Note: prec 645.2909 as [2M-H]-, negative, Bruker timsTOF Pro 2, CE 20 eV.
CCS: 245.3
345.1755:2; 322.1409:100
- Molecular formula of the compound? C15H21N3O5
